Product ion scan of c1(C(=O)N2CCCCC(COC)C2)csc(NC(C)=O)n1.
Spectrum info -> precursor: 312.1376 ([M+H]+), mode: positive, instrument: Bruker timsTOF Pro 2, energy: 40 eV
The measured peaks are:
99.002 | 46 [C3H3N2S+]
112.112 | 23 [C7H14N+]
126.997 | 878 [C4H3N2OS+]
145.007 | 27
169.008 | 999 [C6H5N2O2S+]
187.019 | 23
238.100 | 62 [C11H16N3OS+]
CCS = 169.5
